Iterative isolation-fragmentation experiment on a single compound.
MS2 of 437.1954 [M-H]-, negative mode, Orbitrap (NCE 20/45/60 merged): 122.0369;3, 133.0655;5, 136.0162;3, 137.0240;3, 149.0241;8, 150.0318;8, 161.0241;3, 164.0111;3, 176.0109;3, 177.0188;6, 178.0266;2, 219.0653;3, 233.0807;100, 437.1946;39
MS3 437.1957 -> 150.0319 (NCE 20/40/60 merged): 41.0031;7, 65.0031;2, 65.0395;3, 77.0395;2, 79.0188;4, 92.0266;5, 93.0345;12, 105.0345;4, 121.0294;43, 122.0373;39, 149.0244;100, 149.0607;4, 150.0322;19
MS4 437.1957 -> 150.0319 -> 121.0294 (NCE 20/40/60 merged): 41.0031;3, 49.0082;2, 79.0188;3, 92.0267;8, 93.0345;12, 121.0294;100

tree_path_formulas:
C26H29O6- -(C18H23O3)-> C8H6O3- -(CHO)-> C7H5O2-
1. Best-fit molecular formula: C26H30O6
2. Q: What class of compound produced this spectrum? O-methylated isoflavonoids
3. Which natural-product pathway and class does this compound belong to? Shikimates and Phenylpropanoids / Isoflavonoids
4. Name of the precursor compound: Tomentosanol A
5. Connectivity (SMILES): C(Cc1c(O)cc2c(c1O)C(=O)C(c1cc(C(C)(C)C=C)c(O)cc1OC)CO2)=C(C)C
6. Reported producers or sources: Sophora tonkinensis, Sophora tomentosa
